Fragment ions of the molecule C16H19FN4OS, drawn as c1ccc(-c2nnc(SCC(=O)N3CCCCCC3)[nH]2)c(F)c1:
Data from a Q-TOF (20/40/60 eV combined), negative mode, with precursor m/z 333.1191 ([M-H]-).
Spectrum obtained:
tall (above 30% of base peak): 234.0149 [C10H5FN3OS-],333.1188 [C16H18FN4OS-]
medium (5-30%): 165.0051,193.0116,206.0193 [C9H5FN3S-]
short (below 5%): 178.0133
Ion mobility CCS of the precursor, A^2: 179.1
